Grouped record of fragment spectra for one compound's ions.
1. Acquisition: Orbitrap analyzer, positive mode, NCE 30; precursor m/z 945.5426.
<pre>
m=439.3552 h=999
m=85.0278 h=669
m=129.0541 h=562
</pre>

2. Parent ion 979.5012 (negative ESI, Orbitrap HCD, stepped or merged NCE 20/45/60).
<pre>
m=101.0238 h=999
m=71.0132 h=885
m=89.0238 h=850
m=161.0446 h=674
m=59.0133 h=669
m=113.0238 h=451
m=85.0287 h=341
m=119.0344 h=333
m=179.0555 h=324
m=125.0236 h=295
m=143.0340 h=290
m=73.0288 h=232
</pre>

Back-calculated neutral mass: 944.5353 from 945.5426 as [M+H]+; 944.5318 from 979.5012 as [M+Cl]-.
Best-fit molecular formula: C48H80O18. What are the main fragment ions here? from the [M+H]+ precursor, 439.3552 C30H47O2+; 129.0541 C6H9O3+; 85.0278 C4H5O2+. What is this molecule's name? Nepasaikosaponin k. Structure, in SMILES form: CC1OC(OC2C(COC3OC(CO)C(O)C(O)C3O)OC(OC3CCC4(C)C(CCC5(C)C4CC=C4C6CC(C)(C)CCC6(CO)C(O)CC45C)C3(C)CO)C(O)C2O)C(O)C(O)C1O.
